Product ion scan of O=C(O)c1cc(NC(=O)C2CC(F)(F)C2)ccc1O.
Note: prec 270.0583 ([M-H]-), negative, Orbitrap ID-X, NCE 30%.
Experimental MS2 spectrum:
41.9981(2); 107.0372(4); 143.0496(3)
158.0605(3); 163.0558(7); 186.0553(22)
206.0616(9); 226.0679(100); 270.0578(19)
